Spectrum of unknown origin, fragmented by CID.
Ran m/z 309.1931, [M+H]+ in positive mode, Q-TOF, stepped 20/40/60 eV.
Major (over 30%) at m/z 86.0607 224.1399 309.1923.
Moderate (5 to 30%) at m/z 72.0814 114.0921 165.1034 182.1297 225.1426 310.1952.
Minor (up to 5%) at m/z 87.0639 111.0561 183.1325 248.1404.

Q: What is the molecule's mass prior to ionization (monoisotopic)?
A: 308.1848
Q: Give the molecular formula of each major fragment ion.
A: 224.1399 C11H18N3O2+; 182.1297 C9H16N3O+; 86.0607 C4H8NO+
Q: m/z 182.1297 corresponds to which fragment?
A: C9H16N3O+
Q: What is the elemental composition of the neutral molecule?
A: C15H24N4O3
Q: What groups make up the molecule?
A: amide, secondary amine, morpholine
Q: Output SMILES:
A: CC(C)C(NC(=O)CC1COCCN1)c1nc(C2CC2)no1
